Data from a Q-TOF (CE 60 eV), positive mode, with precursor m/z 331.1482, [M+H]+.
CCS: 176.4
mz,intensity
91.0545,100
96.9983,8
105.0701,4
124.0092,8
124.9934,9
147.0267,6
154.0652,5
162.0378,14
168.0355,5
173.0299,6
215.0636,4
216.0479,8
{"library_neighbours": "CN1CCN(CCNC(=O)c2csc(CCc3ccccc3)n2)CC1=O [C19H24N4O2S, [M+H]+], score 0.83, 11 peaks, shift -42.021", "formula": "C18H22N2O2S", "precursor_ion": "C18H23N2O2S+", "groups": "amide, benzene ring, morpholine, thiazole", "smiles": "CC1(C)COCCN1C(=O)c1csc(CCc2ccccc2)n1"}
